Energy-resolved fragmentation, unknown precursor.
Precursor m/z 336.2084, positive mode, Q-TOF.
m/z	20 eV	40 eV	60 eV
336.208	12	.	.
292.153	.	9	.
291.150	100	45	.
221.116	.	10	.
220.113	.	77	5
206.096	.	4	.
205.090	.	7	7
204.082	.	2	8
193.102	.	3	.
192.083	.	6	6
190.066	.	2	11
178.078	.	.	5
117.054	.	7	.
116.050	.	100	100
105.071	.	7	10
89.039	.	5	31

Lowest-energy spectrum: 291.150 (C19H19N2O+) on top. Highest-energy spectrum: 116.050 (C8H6N+) on top.
{"adduct": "[M+H]+", "fragments": "291.150 C19H19N2O+; 220.113 C16H14N+; 116.050 C8H6N+; 105.071 C8H9+; 89.039 C7H5+", "formula": "C21H25N3O", "smiles": "Cc1cccc(CC(=O)N(CCN(C)C)Cc2cccc(C#N)c2)c1", "name": "N-[(3-cyanophenyl)methyl]-N-[2-(dimethylamino)ethyl]-2-(3-methylphenyl)acetamide"}
